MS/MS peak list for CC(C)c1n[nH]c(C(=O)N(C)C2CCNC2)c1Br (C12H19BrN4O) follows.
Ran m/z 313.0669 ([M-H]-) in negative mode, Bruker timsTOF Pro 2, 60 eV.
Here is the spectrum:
	78.918 <100>
	117.930 <11>
	186.986 <8>
Collision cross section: 178.1
